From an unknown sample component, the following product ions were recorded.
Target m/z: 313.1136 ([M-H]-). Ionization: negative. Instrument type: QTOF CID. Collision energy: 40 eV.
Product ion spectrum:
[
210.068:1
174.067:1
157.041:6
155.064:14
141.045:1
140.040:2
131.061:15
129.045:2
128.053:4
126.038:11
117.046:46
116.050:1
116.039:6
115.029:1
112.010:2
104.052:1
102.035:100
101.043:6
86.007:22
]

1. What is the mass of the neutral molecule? 314.1201
2. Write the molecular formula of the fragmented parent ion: C16H17N4OS-
3. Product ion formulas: 157.041 C9H5N2O-, 155.064 C7H11N2S-, 131.061 C8H7N2-, 126.038 C6H8NS-, 117.046 C7H5N2-, 116.039 C7H4N2-, 102.035 C7H4N-, 86.007 C3H4NS-
4. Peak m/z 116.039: C7H4N2-
5. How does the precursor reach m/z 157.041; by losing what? C7H12N2S
6. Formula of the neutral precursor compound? C16H18N4OS
7. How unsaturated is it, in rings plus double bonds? 10
8. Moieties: amide; aniline nitrogen; nitrile; benzene ring; thiazole
9. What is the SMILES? CC(C)c1nc(CNC(=O)CNc2ccc(C#N)cc2)cs1
